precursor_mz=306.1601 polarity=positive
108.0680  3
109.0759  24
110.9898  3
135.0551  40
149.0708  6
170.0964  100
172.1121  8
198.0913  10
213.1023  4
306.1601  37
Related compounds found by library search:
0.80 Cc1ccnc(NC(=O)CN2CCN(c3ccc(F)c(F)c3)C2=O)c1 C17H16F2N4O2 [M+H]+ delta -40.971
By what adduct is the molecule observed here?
[M+H]+
Monoisotopic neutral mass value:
305.1528
Possible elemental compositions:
C19H19N3O (0.0 ppm), C11H20F5N3O (+0.6 ppm), C9H17F2N9O (+1.3 ppm), C13H24ClF4N (-1.7 ppm), C16H20FN3O2 (-3.7 ppm); 10 CHNOPSFCl formulas within 5 ppm
What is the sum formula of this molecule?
C19H19N3O
Molecular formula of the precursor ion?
C19H20N3O+
Which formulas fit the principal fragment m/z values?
170.0964 C12H12N+, 135.0551 C7H7N2O+, 109.0759 C6H9N2+
Present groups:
amide, benzene ring, pyridine
Name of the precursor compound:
2-[1-(4-METHYLPHENYL)-1H-PYRROL-2-YL]-N-[(PYRIDIN-4-YL)METHYL]ACETAMIDE
Please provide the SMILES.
Cc1ccc(-n2cccc2CC(=O)NCc2ccncc2)cc1
Which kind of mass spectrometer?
Orbitrap ID-X
Collision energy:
30% (normalized)
